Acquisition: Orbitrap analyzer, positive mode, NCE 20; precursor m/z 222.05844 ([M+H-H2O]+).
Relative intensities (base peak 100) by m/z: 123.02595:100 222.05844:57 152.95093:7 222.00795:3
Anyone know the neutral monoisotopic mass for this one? 239.0616. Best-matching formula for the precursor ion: C11H12NO2S+. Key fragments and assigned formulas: 123.02595 C7H7S+. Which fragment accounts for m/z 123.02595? C7H7S+. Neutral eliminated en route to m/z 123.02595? C4H5NO2. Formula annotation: C11H13NO3S. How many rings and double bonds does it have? 6. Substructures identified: carboxylic acid, amide, thiophene. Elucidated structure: O=C(O)CCC(=O)N1CCc2sccc2C1.
